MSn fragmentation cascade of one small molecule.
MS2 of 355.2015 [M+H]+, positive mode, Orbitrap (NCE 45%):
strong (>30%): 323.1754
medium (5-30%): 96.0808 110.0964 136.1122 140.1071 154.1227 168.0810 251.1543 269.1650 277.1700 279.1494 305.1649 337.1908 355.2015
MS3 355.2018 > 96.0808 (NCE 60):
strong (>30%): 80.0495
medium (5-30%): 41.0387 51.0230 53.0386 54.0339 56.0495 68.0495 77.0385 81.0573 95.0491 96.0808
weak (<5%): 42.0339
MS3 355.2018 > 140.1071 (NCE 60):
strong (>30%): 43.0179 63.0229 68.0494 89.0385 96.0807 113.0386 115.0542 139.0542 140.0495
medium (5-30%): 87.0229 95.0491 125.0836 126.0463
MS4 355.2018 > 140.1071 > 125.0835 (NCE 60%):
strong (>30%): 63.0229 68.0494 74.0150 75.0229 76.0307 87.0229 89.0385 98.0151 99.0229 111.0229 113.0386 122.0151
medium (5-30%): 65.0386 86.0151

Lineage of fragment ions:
C21H27N2O3+ -(C15H17NO3)-> C6H10N+
C21H27N2O3+ -(C13H13NO2)-> C8H14NO+ -(CH3)-> C7H11NO+
Best-fit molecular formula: C21H26N2O3. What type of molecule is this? Alkaloids and derivatives / Aspidospermatan-type alkaloids. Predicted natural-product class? Alkaloids > Tryptophan alkaloids > Aspidosperma type. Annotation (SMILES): COC(=O)C1=C2Nc3ccccc3C23CCN2CCCC(C(C)O)(C1)C23. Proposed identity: Minovincinine.
